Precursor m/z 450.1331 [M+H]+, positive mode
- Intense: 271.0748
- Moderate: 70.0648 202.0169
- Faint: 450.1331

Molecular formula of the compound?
C20H23N3O7S
To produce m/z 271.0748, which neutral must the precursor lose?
C9H9NO3
Deduced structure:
COC(=O)c1cc(S(=O)(=O)N2CCCC2C(=O)Nc2ccc3c(c2)OCCO3)cn1C
Instrument:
Orbitrap ID-X
Which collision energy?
NCE 20
